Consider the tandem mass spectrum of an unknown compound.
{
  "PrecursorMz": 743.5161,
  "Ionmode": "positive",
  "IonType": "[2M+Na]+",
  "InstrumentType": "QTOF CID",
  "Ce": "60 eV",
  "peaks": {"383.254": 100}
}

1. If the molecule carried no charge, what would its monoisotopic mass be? 360.2638
2. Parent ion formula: C38H64N12NaO2+
3. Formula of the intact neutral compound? C19H32N6O
4. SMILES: CN(C)CC1CCC(NC(=O)N2CCCN(c3cccnn3)CC2)CC1
